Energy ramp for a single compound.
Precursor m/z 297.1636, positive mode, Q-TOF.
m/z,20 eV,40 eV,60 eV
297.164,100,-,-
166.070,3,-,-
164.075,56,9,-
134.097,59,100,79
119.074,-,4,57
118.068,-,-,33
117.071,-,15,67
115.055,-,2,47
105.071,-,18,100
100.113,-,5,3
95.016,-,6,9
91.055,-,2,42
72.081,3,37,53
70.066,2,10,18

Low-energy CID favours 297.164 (C15H25N2O2S+), whereas high-energy CID favours 105.071 (C8H9+).
{"adduct": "[M+H]+", "formula": "C15H24N2O2S", "smiles": "CCS(=O)(=O)NCC(C)(C)N1CCc2ccccc2C1"}
